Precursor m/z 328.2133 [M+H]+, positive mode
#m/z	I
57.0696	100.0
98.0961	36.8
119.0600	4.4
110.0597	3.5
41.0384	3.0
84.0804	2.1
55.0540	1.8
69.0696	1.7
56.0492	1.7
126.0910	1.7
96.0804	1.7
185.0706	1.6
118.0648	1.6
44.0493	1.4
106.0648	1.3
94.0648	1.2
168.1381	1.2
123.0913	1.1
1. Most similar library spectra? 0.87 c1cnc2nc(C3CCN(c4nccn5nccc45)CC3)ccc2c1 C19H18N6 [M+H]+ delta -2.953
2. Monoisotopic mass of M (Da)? 327.2059
3. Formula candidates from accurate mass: C18H25N5O (+0.3 ppm), C10H29N7O3S (+2.3 ppm), C13H25F4N5 (+4.3 ppm), C16H30N3O2P (-4.7 ppm); 9 CHNOPSFCl formulas within 5 ppm
4. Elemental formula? C18H25N5O
5. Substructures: amide, pyridine, piperidine
6. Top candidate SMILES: CC(C)(C)C(=O)N1CCC(Cn2cc(-c3ccccn3)nn2)CC1
7. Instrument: Orbitrap ID-X
8. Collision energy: 60% (normalized)
